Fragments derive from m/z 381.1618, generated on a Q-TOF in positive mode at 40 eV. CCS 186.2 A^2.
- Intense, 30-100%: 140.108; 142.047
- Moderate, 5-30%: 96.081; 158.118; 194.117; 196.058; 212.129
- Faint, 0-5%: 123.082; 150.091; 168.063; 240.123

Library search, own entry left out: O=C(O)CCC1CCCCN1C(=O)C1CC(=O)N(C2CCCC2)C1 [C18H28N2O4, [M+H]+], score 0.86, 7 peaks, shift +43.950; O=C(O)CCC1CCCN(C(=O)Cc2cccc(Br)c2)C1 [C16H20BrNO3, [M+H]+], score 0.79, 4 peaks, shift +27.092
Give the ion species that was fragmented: [M+H]+
Deduce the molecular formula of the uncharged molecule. C19H22F2N2O4
Annotate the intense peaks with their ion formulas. 142.047 C7H6F2N+; 140.108 C8H14NO+; 96.081 C6H10N+
Assigned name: 3-{1-[1-(3,5-difluorophenyl)-5-oxopyrrolidine-3-carbonyl]piperidin-3-yl}propanoic acid
What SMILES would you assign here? O=C(O)CCC1CCCN(C(=O)C2CC(=O)N(c3cc(F)cc(F)c3)C2)C1
